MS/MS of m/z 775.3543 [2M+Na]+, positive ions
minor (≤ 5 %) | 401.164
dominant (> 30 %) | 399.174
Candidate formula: C20H28N2O3S. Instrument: Bruker timsTOF Pro 2. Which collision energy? 60 eV. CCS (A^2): 264.6.
